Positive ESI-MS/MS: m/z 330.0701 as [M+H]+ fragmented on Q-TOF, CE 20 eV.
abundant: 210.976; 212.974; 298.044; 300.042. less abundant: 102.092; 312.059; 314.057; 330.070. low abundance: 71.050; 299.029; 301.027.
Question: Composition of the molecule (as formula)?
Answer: C14H20BrNO3
Question: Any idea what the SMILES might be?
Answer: COCC(O)CN(C)C(=O)c1cc(C)cc(C)c1Br
